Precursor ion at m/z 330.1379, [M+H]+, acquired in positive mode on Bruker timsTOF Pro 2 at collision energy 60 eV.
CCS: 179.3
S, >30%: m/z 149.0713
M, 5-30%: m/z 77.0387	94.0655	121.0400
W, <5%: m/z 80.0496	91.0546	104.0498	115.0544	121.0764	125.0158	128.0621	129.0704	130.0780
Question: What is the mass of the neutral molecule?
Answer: 329.1295
Question: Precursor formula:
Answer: C18H21ClN3O+
Question: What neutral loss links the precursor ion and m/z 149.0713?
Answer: C10H12ClN
Question: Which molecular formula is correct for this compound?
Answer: C18H20ClN3O
Question: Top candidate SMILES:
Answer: O=C(c1[nH]nc2c1CCCC2)N1CCCC1c1cccc(Cl)c1
